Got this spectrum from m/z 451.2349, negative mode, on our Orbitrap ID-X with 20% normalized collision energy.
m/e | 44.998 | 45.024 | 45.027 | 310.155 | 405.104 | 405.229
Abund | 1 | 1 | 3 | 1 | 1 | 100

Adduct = [M+HCOO]-
Candidate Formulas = C24H30N4O2 (-0.4 ppm), C23H34O6 (+2.9 ppm), C18H35ClN4O4 (+5.0 ppm); 30 CHNOPSFCl formulas within 5 ppm
Formula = C24H30N4O2
Smiles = Cc1ccc2[nH]cc(CCNC(=O)C3CCCN(C(=O)c4[nH]c(C)cc4C)C3)c2c1
Name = 1-(3,5-DIMETHYL-1H-PYRROLE-2-CARBONYL)-N-[2-(5-METHYL-1H-INDOL-3-YL)ETHYL]PIPERIDINE-3-CARBOXAMIDE
